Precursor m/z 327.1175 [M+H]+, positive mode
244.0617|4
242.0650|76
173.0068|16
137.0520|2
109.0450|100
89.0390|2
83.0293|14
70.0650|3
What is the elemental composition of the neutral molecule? C15H19FN2O3S
Q: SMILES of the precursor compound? Cc1cc(F)cc(S(=O)(=O)N2CCCC2C(=O)NC2CC2)c1
Instrument: Bruker timsTOF Pro 2
Collision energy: stepped 20/40/60 eV
CCS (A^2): 172.9
